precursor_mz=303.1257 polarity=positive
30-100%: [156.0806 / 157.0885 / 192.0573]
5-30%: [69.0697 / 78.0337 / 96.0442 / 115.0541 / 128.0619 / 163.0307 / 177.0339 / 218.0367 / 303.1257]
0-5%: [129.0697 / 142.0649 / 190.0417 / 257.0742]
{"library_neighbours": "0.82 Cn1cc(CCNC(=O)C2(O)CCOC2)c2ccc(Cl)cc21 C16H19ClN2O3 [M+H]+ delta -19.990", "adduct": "[M+H]+", "formula": "C17H19ClN2O", "fragments": "218.0367 C12H9ClNO+; 192.0573 C11H11ClN+; 157.0885 C11H11N+; 156.0806 C11H10N+; 96.0442 C5H6NO+; 78.0337 C5H4N+; 69.0697 C5H9+", "groups": "amide, benzene ring, aryl chloride", "smiles": "Cc1[nH]c(-c2ccc(Cl)cc2)cc1C(=O)NC1CCCC1", "instrument": "Orbitrap ID-X, MSn scans merged into one pseudo-MS2", "collision_energy": "stepped or merged NCE 20/30/40/60"}
